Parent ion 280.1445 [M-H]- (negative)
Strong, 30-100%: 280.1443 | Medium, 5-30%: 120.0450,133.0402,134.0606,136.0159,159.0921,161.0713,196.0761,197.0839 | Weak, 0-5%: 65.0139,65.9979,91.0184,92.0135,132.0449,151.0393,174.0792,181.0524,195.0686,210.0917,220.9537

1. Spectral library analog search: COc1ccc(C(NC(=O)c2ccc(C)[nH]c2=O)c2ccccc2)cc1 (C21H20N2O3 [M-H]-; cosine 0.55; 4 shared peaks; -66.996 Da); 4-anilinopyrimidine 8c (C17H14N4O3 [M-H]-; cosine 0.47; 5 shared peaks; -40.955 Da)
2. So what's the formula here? C17H19N3O
3. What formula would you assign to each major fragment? 197.0839 C13H11NO-, 196.0761 C13H10NO-, 120.0450 C7H6NO-
4. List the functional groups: phenol; aniline nitrogen; benzene ring
5. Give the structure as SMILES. Cc1ccc(N(CC2=NCCN2)c2cccc(O)c2)cc1
6. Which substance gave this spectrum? phentolamine
7. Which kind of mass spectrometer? Orbitrap ID-X
8. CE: NCE 20/30/60 merged
